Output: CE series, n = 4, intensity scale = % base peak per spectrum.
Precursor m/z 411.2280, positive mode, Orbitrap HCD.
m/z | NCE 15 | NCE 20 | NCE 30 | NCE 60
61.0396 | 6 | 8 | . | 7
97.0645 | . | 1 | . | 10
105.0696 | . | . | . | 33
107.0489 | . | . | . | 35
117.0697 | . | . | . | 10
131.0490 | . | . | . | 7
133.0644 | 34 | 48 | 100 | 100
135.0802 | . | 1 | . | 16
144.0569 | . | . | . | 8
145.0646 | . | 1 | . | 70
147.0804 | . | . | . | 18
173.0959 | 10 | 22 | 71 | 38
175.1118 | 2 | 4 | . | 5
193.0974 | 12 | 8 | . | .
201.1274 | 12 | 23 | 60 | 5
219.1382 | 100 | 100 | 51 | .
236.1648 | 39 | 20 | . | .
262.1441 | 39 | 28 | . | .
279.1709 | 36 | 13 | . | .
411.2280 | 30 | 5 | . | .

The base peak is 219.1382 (C14H19O2+) when the collision energy is low and 133.0644 (C9H9O+) when it is high.
What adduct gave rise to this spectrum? [M+H]+
Write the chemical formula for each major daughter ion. 279.1709 C15H23N2O3+, 262.1441 C15H20NO3+, 236.1648 C14H22NO2+, 219.1382 C14H19O2+, 201.1274 C14H17O+, 193.0974 C10H13N2O2+, 173.0959 C12H13O+, 147.0804 C10H11O+
Elemental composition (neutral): C24H30N2O4
Connectivity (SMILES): CCOc1ccc(C2(CNC(=O)NC3CCc4c(O)cccc43)CCOCC2)cc1
